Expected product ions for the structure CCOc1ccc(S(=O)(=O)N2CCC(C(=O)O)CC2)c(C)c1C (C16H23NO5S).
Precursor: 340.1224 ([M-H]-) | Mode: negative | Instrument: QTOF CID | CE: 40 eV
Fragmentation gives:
> 120.0585 | 78 (C8H8O-)
> 136.0536 | 68
> 148.0765 | 31
> 149.0979 | 26 (C10H13O-)
> 184.0200 | 100
> 212.0385 | 87 (C9H10NO3S-)
> 213.0595 | 93 (C10H13O3S-)
> 296.1333 | 37 (C15H22NO3S-)
Collision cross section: 180.4
